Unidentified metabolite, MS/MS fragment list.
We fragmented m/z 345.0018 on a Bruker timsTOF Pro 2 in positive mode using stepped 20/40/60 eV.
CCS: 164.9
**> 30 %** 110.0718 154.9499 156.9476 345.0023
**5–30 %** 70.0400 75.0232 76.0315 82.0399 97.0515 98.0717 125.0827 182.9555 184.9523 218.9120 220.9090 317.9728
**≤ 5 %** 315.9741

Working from [M+H]+: M = 345.0018 - 1.0073 = 343.9945 Da.
The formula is C11H13BrN4O2S (+0.8 ppm, RDBE 7).
Interpretation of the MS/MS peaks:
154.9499 C6H4Br+, loss of C5H10N4O2S
125.0827 C5H9N4+, loss of C6H5BrO2S
110.0718 C5H8N3+, loss of C6H6BrNO2S
97.0515 C3H5N4+, loss of C8H9BrO2S
70.0400 C2H4N3+, loss of C9H10BrNO2S
Annotation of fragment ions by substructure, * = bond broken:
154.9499 *c1ccccc1Br
125.0827 *NCc1nncn1CC
110.0718 *Cc1nncn1CC
97.0515 *NCc1nncn1*
Annotation: CCn1cnnc1CNS(=O)(=O)c1ccccc1Br, C11H13BrN4O2S
